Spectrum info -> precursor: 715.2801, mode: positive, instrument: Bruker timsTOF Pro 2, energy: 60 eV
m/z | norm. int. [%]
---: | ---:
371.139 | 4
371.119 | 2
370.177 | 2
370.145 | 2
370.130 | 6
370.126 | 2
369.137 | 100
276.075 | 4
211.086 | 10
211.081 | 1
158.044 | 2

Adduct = [2M+Na]+
Formula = C17H22N4O2S
Smiles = CC(C)N(C)C(=O)C1CSCN1C(=O)Cc1cn2ccccc2n1
Name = 3-(2-{imidazo[1,2-a]pyridin-2-yl}acetyl)-N-methyl-N-(propan-2-yl)-1,3-thiazolidine-4-carboxamide
